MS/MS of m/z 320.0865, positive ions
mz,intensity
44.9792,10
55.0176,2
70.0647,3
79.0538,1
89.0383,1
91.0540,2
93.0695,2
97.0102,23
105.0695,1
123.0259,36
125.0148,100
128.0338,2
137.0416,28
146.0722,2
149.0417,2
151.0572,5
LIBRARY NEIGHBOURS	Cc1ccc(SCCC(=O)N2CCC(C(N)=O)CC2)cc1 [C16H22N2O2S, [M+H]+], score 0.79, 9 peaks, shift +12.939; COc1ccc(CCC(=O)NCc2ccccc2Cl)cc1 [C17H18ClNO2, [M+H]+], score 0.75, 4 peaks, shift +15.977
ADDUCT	[M+H]+
NEUTRAL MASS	319.0798
CANDIDATE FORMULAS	C15H14FN3O2S (+0.5 ppm), C17H18ClNOS (-1.7 ppm), C10H14F5N3OS (+4.5 ppm); 31 CHNOPSFCl formulas within 5 ppm
FORMULA	C17H18ClNOS
FRAGMENTS	151.0572 C9H11S+, 137.0416 C8H9S+, 125.0148 C7H6Cl+, 123.0259 C7H7S+, 70.0647 C4H8N+, 44.9792 CHS+
SMILES	Cc1ccc(SCCC(=O)NCc2ccccc2Cl)cc1
INSTRUMENT	Orbitrap ID-X
COLLISION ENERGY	60% (normalized)
